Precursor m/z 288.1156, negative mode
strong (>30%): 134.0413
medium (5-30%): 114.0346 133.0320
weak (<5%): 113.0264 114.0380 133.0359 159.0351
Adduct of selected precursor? [M-H]-
Write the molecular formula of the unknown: C15H16FN3O2
Identify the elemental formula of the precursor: C15H15FN3O2-
Proposed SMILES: NC(=O)C1CCN(C(=O)c2cc3cc(F)ccc3[nH]2)CC1
Instrument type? Bruker timsTOF Pro 2
Which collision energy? 60 eV
CCS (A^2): 165.0
